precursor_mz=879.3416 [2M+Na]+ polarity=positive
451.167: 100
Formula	C23H28N2O4S
Instrument	Bruker timsTOF Pro 2
Collision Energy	20/40/60 eV combined
Ccs	279.5
